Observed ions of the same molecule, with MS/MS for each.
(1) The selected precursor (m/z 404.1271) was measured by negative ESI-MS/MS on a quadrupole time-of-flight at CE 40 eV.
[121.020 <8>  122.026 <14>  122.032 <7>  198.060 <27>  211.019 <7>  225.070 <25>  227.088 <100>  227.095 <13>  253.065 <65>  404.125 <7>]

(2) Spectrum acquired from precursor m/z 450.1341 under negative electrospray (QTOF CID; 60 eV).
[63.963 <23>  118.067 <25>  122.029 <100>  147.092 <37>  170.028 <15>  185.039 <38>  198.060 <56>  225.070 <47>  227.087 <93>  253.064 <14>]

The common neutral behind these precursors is 405.1344 from 404.1271 as [M-H]-; 405.1359 from 450.1341 as [M+HCOO]-.
formula	C19H23N3O5S
fragments	from the [M-H]- precursor, 253.065 C11H13N2O3S-, 225.070 C10H13N2O2S-, 211.019 C8H7N2O3S-, 198.060 C9H12NO2S-, 121.020 C3H7NO2S-
smiles	CC(C)NS(=O)(=O)c1cccc(CNC(=O)NCc2ccc3c(c2)OCO3)c1
name	3-[(1,3-dioxaindan-5-yl)methyl]-1-({3-[(propan-2-yl)sulfamoyl]phenyl}methyl)urea
